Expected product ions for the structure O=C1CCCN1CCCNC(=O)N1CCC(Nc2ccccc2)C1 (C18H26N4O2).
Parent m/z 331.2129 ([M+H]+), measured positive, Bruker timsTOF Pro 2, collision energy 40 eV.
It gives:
over 30%: [169.0975, 163.1234, 126.0921, 98.0605]
5 to 30%: [161.0718, 146.0966, 135.0920, 134.0969, 118.0658, 70.0658]
up to 5%: [131.0735, 125.1078]
Ion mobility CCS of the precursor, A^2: 173.8
